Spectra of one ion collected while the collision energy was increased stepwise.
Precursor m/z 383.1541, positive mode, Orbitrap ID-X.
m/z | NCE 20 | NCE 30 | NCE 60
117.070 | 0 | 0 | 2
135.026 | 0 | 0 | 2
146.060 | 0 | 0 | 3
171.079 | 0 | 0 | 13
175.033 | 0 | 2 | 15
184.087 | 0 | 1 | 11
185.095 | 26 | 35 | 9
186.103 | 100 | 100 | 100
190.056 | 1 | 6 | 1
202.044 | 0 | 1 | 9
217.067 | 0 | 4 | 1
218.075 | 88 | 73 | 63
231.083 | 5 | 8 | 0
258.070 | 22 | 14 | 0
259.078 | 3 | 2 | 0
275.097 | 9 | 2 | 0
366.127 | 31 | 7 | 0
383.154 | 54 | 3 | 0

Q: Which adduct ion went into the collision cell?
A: [M+H]+
Q: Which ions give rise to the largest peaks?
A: 366.127 C20H20N3O2S+; 258.070 C13H12N3OS+; 218.075 C11H12N3S+; 186.103 C11H12N3+; 184.087 C11H10N3+
Q: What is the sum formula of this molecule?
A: C20H22N4O2S
Q: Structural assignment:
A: CCc1ccccc1-n1c(COc2ccccc2C)nnc1SCC(N)=O
Q: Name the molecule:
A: A2ti-1
